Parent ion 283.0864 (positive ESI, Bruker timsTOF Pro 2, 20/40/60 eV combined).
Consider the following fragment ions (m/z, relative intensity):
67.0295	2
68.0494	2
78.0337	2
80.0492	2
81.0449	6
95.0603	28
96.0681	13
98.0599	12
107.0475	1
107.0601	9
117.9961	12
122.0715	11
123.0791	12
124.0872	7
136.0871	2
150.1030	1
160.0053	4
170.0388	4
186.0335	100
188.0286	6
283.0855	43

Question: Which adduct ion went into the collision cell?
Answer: [M+H]+
Question: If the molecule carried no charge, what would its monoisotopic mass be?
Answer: 282.0787
Question: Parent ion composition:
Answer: C11H15N4O3S+
Question: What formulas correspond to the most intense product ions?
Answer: 186.0335 C6H8N3O2S+, 122.0715 C6H8N3+, 117.9961 C3H4NO2S+, 98.0599 C5H8NO+, 95.0603 C5H7N2+
Question: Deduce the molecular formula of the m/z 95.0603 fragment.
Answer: C5H7N2+
Question: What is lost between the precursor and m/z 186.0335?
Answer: C5H7NO
Question: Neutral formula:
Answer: C11H14N4O3S
Question: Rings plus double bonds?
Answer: 7
Question: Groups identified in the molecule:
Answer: aniline nitrogen; sulfonamide; pyrimidine
Question: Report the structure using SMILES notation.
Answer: S(=O)(=O)(Nc1nc(C)cc(C)n1)c1c(C)noc1C
